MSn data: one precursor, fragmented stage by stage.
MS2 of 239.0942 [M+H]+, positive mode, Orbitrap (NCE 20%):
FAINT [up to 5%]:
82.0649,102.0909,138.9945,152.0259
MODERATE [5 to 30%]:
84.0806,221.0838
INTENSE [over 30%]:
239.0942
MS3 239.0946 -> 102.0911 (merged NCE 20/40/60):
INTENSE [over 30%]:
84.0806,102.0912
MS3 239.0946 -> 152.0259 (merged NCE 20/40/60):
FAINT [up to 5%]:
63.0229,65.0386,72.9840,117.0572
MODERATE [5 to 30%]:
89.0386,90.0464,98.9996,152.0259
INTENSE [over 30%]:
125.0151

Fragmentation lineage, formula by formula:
C12H16ClN2O+ -(C4H9NO)-> C8H7ClN+
Determine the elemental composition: C12H15ClN2O. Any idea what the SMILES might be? O=C(NCC1CCNC1)c1cccc(Cl)c1.
